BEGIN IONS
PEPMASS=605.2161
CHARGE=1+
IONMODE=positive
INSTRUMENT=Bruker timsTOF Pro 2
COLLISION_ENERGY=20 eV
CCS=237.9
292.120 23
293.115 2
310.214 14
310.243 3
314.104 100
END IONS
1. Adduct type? [2M+Na]+
2. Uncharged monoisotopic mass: 291.1132
3. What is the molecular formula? C13H14FN5O2
